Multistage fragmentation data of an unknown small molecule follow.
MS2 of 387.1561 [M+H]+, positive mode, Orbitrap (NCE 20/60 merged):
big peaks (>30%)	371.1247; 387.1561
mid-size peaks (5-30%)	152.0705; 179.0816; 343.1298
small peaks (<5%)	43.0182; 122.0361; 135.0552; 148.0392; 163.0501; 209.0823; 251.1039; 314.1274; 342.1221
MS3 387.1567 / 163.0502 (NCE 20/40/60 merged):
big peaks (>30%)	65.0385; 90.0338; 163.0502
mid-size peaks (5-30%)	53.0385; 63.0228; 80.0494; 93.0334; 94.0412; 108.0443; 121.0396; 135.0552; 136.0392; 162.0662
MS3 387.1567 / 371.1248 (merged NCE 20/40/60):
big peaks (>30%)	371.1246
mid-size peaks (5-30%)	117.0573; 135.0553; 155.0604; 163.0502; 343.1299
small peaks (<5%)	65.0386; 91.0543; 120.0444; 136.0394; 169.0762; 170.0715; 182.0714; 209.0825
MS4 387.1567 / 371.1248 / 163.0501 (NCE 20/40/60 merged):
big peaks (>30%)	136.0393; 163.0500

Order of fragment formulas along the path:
C21H19N6O2+, minus CH4 gives C20H15N6O2+
Formula: C21H18N6O2
Smiles: c12nc(-c3ccc(OC)c(OC)c3)nn1cnc1c2cnn1-c1ccccc1C
